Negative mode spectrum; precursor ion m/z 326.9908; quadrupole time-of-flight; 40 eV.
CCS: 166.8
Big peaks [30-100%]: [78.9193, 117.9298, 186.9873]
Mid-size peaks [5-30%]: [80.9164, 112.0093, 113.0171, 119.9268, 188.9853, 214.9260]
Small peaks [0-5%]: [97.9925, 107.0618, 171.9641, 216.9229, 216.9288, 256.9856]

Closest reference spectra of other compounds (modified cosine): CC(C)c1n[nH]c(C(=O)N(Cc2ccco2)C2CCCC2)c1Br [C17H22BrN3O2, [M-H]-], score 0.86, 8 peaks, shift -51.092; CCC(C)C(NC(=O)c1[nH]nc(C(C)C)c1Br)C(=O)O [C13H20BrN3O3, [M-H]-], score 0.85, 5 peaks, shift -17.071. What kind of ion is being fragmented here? [M-H]-. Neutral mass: 327.9993. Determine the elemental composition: C11H13BrN4OS. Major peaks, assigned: 186.9873 C6H8BrN2-, 113.0171 C4H5N2S-, 78.9193 Br-. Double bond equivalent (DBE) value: 7. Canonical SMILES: Cc1csc(NC(=O)c2[nH]nc(C(C)C)c2Br)n1.
